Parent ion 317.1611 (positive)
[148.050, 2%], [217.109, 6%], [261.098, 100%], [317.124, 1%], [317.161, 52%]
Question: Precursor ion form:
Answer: [M+H]+
Question: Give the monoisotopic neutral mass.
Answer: 316.1535
Question: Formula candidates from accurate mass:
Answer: C16H20N4O3 (+0.9 ppm), C13H27ClF2N2S (-4.2 ppm), C15H25ClN2O3 (-4.9 ppm); 18 CHNOPSFCl formulas within 5 ppm
Question: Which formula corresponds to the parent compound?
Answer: C16H20N4O3
Question: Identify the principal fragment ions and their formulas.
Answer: 261.098 C12H13N4O3+; 217.109 C11H13N4O+
Question: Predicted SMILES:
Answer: CC(C)(C)OC(=O)N1CCCC1c1nc(-c2ccncc2)no1
Question: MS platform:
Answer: Orbitrap ID-X
Question: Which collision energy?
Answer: NCE 20
